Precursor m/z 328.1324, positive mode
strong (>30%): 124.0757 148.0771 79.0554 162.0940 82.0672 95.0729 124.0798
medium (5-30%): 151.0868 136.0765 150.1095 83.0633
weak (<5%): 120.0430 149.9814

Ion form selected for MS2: [M+H]+
Q: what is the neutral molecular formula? C14H21N3O4S
Report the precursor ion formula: C14H22N3O4S+
Please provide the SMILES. CNS(=O)(=O)C1CCN(C(=O)c2noc3c2CCCC3)CC1
Which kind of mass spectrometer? Bruker timsTOF Pro 2
Collision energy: 60 eV
Collision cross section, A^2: 172.3
